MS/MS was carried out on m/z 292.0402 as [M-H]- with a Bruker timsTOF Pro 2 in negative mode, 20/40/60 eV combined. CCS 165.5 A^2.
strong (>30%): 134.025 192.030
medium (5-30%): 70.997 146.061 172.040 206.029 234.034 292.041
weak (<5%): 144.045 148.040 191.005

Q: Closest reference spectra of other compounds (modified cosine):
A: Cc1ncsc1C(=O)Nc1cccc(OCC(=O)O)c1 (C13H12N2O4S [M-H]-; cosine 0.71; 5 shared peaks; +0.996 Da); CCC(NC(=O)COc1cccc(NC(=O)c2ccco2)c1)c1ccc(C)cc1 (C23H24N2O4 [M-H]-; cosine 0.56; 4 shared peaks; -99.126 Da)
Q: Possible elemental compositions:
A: C11H9FN5O2P (-1.1 ppm), C12H11N3O4S (+1.5 ppm), C10H8FN7OS (-6.9 ppm), C12H12ClN5S (-9.3 ppm); 57 CHNOPSFCl formulas within 10 ppm
Q: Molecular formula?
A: C12H11N3O4S
Q: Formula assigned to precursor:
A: C12H10N3O4S-
Q: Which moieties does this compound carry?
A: carboxylic acid, amide, benzene ring
Q: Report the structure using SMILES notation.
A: Cc1nnsc1C(=O)Nc1cccc(OCC(=O)O)c1
